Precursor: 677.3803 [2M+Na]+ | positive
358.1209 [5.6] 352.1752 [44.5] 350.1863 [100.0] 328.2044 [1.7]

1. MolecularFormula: C19H25N3O2
2. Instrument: Bruker timsTOF Pro 2
3. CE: 20/40/60 eV combined
4. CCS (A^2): 247.9
